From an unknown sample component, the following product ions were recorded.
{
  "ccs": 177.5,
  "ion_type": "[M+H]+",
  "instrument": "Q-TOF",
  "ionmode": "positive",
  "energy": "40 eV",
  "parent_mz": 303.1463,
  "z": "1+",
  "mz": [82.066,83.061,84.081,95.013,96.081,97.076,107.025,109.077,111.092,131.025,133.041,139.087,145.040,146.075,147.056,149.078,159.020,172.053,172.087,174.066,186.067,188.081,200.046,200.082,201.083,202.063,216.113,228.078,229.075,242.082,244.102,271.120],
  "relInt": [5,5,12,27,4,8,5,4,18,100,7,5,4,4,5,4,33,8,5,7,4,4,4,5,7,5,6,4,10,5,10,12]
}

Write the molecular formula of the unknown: C15H18N4O3
List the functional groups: methoxy; tertiary amine; nitrile; piperazine; furan
Which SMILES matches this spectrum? COCCN1CCN(c2oc(-c3ccco3)nc2C#N)CC1
Name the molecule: 2-(furan-2-yl)-5-[4-(2-methoxyethyl)piperazin-1-yl]-1,3-oxazole-4-carbonitrile
